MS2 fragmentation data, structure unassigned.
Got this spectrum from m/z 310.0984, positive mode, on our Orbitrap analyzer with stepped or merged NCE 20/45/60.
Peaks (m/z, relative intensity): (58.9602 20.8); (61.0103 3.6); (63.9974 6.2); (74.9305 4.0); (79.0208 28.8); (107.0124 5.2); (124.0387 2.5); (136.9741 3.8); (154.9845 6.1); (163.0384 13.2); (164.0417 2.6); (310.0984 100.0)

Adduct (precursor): [M+Na]+. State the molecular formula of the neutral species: C15H17N3OS. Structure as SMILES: Cc1cc(SCC2CCCO2)nc(-c2ccccn2)n1.
